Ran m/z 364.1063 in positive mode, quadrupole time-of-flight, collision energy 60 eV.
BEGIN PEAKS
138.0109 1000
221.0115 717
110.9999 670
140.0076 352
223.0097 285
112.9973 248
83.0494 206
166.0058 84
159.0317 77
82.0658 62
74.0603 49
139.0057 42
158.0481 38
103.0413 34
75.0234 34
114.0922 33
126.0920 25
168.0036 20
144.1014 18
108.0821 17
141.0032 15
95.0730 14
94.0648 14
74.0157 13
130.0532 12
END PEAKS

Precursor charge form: [M+H]+
Give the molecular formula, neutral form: C17H18ClN3O4
For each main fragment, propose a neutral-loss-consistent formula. 221.0115 C10H6ClN2O2+, 110.9999 C6H4Cl+, 83.0494 C5H7O+
Total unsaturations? 10
Which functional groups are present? amide; benzene ring; morpholine; pyrazole; aryl chloride
Which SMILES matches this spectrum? O=C(c1nn(-c2ccc(Cl)cc2)cc1O)N1CCOC2(CCOC2)C1
Can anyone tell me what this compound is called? 1-(4-chlorophenyl)-3-{2,6-dioxa-9-azaspiro[4.5]decane-9-carbonyl}-1H-pyrazol-4-ol
